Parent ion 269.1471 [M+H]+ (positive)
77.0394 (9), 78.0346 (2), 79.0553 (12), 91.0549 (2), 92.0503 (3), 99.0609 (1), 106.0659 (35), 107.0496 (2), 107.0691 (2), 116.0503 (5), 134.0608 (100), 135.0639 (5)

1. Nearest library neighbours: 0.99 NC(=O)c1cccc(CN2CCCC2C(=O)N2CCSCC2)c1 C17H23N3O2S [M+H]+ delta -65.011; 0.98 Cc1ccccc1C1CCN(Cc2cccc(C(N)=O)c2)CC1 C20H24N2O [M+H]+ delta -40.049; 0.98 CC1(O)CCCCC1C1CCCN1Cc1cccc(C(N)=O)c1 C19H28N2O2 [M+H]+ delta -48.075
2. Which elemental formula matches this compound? C14H18F2N2O
3. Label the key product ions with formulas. 134.0608 C8H8NO+
4. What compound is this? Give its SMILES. C(NC(C)C1CC(F)(F)C1)c1cccc(C(N)=O)c1
5. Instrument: Bruker timsTOF Pro 2
6. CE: 40 eV
